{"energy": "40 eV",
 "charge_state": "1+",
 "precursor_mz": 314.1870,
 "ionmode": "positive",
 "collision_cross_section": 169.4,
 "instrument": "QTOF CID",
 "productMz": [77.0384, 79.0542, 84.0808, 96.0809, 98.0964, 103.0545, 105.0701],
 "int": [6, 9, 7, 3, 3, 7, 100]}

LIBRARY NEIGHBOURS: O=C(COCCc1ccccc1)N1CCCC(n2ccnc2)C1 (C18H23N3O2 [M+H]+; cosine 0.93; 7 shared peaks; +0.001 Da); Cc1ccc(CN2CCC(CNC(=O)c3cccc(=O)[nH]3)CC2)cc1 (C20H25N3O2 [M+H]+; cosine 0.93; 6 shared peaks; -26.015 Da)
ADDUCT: [M+H]+
FORMULA: C18H23N3O2
FRAGMENTS: 105.0701 C8H9+, 103.0545 C8H7+, 79.0542 C6H7+
RDBE: 9
SMILES: c1ccn(C2CCCN(C(=O)COCCc3ccccc3)C2)n1
